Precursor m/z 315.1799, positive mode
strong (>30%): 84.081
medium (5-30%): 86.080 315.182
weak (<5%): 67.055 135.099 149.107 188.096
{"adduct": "[M+Na]+", "formula": "C15H24N4O2", "fragments": "149.107 C9H13N2+; 84.081 C5H10N+", "rdbe": "6", "smiles": "C1CCC(NC(=O)NC2CCCCC2)(c2noc(C)n2)C1", "instrument": "Bruker timsTOF Pro 2", "collision_energy": "40 eV", "ccs": "183.1"}
